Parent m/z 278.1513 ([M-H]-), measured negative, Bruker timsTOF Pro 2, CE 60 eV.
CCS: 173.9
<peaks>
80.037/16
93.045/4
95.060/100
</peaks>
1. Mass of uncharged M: 279.1583
2. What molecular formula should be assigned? C14H21N3O3
3. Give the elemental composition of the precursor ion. C14H20N3O3-
4. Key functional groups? carboxylic acid, amide, pyrazole
5. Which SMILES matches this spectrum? Cc1c(C(=O)NC2(C(=O)O)CCCCCC2)cnn1C
6. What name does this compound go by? 1-(1,5-dimethyl-1H-pyrazole-4-amido)cycloheptane-1-carboxylic acid
